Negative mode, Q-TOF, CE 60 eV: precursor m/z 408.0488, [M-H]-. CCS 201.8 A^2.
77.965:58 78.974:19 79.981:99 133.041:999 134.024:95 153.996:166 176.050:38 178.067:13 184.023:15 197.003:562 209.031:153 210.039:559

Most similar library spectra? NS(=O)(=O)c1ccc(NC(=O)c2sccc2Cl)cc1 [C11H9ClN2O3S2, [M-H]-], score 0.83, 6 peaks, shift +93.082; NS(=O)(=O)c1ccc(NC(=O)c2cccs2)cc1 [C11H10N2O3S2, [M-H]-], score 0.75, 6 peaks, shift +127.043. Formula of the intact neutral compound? C20H15N3O3S2. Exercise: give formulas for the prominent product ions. 210.039 C13H8NS-, 197.003 C7H5N2O3S-, 153.996 C6H4NO2S-, 79.981 H2NO2S-, 77.965 NO2S-. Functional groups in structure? amide; sulfonamide; benzene ring; pyridine; thiophene. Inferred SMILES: S(N)(=O)(=O)c1cccc(NC(=O)c2cc(-c3cccs3)nc3ccccc23)c1.
